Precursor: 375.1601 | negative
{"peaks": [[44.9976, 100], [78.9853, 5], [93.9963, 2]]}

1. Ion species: [M+Cl]-
2. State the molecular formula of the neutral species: C19H24N4O2
3. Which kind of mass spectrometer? Orbitrap ID-X
4. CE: NCE 60%
